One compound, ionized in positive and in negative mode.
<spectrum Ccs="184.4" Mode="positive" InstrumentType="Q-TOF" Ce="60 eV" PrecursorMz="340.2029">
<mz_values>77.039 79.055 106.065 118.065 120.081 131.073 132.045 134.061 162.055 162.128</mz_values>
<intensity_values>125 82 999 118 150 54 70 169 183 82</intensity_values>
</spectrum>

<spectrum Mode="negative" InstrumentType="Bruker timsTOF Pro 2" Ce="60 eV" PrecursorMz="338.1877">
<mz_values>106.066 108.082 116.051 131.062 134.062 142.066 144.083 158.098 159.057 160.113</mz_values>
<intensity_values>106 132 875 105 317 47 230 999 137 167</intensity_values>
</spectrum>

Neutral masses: 339.1956 from 340.2029 as [M+H]+; 339.1950 from 338.1877 as [M-H]-.
- Elemental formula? C20H25N3O2
- Interpreted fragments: from the [M+H]+ precursor, 162.055 C9H8NO2+, 134.061 C8H8NO+, 120.081 C8H10N+, 106.065 C7H8N+, 77.039 C6H5+
- What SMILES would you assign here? CCc1c(C(=O)N2CC(C(C)C)c3ccccc32)[nH]c(C)c1C(N)=O
